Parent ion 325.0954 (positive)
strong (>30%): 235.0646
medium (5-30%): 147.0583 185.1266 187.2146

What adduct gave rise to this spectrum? [M+H]+. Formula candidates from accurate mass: C15H17ClN2O4 (+1.4 ppm), C19H11F3N2 (+2.1 ppm), C11H21ClF3O3P (+3.8 ppm), C16H18ClFN2S (+5.5 ppm), C13H14ClFN6O (-6.3 ppm); 72 CHNOPSFCl formulas within 10 ppm. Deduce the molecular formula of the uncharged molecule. C15H17ClN2O4. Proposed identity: 3-{1-[1-(3-chlorophenyl)-2-oxopyrrolidin-3-yl]-N-methylformamido}propanoic acid. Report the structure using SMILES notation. CN(CCC(=O)O)C(=O)C1CCN(c2cccc(Cl)c2)C1=O. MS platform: Bruker timsTOF Pro 2. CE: stepped 20/40 eV. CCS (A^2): 237.9.
